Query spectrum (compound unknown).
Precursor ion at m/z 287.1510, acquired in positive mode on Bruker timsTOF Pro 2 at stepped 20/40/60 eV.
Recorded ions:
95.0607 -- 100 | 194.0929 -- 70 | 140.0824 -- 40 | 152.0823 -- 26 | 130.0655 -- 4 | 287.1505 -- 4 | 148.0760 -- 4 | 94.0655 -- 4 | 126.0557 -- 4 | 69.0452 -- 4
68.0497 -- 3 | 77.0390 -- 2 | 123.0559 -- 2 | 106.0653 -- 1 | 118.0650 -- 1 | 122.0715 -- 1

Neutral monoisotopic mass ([M+H]+): 287.1510 - 1.0073 = 286.1437 Da
Formula: C15H18N4O2, +2.6 ppm, RDBE 9 (one of 22 candidates at 10 ppm).
Explaining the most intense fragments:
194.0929 C9H12N3O2+, loss of C6H7N
152.0823 C7H10N3O+, loss of C8H9NO
148.0760 C9H10NO+, loss of C6H9N3O
140.0824 C6H10N3O+, loss of C9H9NO
130.0655 C9H8N+, loss of C6H11N3O2
95.0607 C5H7N2+, loss of C10H12N2O2
94.0655 C6H8N+, loss of C9H11N3O2
Cleaved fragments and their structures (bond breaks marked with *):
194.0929 *C(=O)CCNC(=O)C(C)n1cccn1
152.0823 *CNC(=O)C(C)n1cccn1
148.0760 *CCC(=O)Nc1ccccc1
140.0824 *NC(=O)C(C)n1cccn1
In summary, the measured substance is CC(C(=O)NCCC(=O)Nc1ccccc1)n1cccn1, of composition C15H18N4O2.
